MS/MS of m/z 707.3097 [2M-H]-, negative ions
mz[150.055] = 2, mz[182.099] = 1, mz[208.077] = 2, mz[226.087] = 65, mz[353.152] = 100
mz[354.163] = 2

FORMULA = C20H22N2O4
FRAGMENTS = 353.152 C20H21N2O4-
SMILES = CN(c1ccccc1)c1ccccc1C(=O)N1CCOC(CC(=O)O)C1
INSTRUMENT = Bruker timsTOF Pro 2
COLLISION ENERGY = 40 eV
CCS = 257.8
